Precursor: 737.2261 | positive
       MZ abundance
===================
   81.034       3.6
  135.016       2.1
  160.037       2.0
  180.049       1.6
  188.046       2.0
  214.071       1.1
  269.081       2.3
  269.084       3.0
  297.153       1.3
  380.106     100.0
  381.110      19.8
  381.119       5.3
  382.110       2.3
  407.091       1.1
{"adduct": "[2M+Na]+", "formula": "C20H17F2NO3", "rdbe": "12", "groups": "amide, benzene ring, furan, aryl fluoride", "smiles": "c1(CN(Cc2ccc(F)cc2)C(=O)COc2ccc(F)cc2)ccco1", "instrument": "Bruker timsTOF Pro 2", "collision_energy": "60 eV", "ccs": "267.9"}
